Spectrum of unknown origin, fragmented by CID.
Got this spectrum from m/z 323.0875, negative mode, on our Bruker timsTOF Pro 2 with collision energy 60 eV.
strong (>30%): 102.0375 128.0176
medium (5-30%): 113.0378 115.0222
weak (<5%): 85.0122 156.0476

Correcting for [M-H]-, the parent compound comes out at 323.0875 + 1.0073 = 324.0948 Da.
Within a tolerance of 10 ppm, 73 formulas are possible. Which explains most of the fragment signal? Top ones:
C9H16F4N2O6 +1.0 ppm, 100%
C15H17FN2O3S +1.2 ppm, 100%
C11H16N8S2 +2.6 ppm, 100%
Fragment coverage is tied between C15H17FN2O3S and C11H16N8S2; the assignment is C15H17FN2O3S (+1.2 ppm, RDBE 8).
Product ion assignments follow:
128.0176 C5H6NOS-, loss of C10H10FNO2
102.0375 C4H8NS-, loss of C11H8FNO3
Which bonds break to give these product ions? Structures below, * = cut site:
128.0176 *n1c(C)c(C)sc1=O
Identified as s1c(C)c(C)n(CCC(=O)NCc2ccc(O)c(F)c2)c1=O (molecular formula C15H17FN2O3S).
